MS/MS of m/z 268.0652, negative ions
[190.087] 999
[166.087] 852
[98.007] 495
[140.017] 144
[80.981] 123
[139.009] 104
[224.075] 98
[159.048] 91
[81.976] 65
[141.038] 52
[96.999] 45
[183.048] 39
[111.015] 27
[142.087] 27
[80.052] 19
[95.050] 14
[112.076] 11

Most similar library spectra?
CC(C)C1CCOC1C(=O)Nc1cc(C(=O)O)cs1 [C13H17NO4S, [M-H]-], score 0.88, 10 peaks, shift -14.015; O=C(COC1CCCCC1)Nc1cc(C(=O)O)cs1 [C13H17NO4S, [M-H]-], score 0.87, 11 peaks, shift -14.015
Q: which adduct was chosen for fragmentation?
[M-H]-
Empirical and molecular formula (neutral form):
C12H15NO4S
Formula, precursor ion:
C12H14NO4S-
Peak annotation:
224.075 C11H14NO2S-; 140.017 C6H6NOS-; 98.007 C4H4NS-; 96.999 C4H3NS-; 80.981 C4HS-
What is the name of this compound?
5-[2-(oxan-4-yl)acetamido]thiophene-3-carboxylic acid
Structural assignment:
O=C(CC1CCOCC1)Nc1cc(C(=O)O)cs1
Instrument:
Bruker timsTOF Pro 2
Collision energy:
40 eV
Collision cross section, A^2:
163.6
